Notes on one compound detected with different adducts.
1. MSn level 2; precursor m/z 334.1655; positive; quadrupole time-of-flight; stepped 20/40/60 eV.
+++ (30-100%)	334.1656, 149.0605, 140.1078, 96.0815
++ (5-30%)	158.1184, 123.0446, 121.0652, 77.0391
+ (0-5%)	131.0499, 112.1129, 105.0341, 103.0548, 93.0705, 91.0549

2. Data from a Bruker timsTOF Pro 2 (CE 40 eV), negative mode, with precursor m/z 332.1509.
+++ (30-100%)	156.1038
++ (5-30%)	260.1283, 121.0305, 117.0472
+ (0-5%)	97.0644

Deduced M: 333.1582 from 334.1655 as [M+H]+; 333.1582 from 332.1509 as [M-H]-.
{"formula": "C18H23NO5", "fragments": "from the [M+H]+ precursor, 158.1184 C8H16NO2+, 149.0605 C9H9O2+, 140.1078 C8H14NO+, 123.0446 C7H7O2+, 96.0815 C6H10N+", "smiles": "O=C(O)CCC1CCCN(C(=O)Cc2ccc3c(c2)OCCO3)C1"}
